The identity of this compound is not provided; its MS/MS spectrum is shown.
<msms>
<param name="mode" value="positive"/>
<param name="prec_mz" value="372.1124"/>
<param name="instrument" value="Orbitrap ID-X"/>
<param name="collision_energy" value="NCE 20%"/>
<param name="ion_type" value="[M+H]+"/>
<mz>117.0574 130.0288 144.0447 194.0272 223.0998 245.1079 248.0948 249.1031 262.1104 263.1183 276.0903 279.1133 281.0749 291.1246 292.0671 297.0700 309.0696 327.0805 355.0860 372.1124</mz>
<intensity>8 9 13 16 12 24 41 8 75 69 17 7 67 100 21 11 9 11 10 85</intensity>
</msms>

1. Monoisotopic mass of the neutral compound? 371.1052
2. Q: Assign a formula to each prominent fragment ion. 355.0860 C17H15N4O3S+; 291.1246 C17H15N4O+; 194.0272 C9H8NO2S+; 144.0447 C9H6NO+; 117.0574 C8H7N+
3. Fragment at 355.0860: C17H15N4O3S+
4. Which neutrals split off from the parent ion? H3N (ammonia) to 355.0860
5. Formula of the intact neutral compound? C17H17N5O3S
6. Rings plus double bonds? 12
7. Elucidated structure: Cc1cc(S(N)(=O)=O)cc(NC(=O)c2cccc(-n3ccnn3)c2)c1C
